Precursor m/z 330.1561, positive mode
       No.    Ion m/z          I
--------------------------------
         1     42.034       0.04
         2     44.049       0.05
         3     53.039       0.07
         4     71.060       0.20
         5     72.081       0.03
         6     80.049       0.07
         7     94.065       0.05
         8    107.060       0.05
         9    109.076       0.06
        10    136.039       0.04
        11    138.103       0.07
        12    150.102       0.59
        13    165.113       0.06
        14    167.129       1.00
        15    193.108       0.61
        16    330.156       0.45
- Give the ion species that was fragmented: [M+H]+
- Deduce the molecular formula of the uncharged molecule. C16H19N5O3
- Elucidated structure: O1COc2ccc(NC(=O)NCc3cc(C)nc(N(C)C)n3)cc21
- MS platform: Orbitrap ID-X, MSn scans merged into one pseudo-MS2
- CE: merged NCE 20/30/40/60
